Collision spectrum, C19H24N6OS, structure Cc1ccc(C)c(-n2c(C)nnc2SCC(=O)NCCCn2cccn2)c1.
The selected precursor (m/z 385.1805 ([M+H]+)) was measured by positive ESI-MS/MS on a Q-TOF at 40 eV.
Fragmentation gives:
69.0446 14%
109.0764 9%
130.0323 6%
166.0984 2%
186.1032 2%
188.1186 14%
232.0908 14%
260.0858 100%
262.0833 7%
